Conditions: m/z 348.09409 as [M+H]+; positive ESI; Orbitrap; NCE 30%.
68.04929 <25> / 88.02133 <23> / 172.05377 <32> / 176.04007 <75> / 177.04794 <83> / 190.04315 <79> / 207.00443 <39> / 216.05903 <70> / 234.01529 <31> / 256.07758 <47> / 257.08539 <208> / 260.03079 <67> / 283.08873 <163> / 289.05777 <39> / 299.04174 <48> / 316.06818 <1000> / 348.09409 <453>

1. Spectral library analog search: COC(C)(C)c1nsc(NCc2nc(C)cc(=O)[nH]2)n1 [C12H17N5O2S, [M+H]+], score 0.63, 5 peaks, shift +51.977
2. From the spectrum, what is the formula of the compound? C15H17N5OS2
3. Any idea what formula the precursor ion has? C15H18N5OS2+
4. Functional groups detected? methoxy; benzene ring; piperazine; thiazole
5. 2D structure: COCc1nsc(N2CCN(c3nc4ccccc4s3)CC2)n1
